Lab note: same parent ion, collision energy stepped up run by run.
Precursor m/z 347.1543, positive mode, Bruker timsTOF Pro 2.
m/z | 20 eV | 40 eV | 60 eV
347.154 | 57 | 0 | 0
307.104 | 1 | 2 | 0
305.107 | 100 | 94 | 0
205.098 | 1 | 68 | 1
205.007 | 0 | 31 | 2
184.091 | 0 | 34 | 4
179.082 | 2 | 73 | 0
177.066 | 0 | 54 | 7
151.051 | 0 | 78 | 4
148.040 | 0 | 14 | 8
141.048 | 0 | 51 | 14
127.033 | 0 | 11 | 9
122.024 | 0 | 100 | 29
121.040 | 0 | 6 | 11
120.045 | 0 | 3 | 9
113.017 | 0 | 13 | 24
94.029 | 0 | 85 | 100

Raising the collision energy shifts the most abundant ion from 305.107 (C14H17N4O2S+) to 94.029 (C5H4NO+).
Identify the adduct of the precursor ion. [M+H]+
Provide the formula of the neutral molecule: C17H22N4O2S
Any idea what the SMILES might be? CC(C)Oc1cccc(C(=O)N2CCCN(c3nccs3)CC2)n1
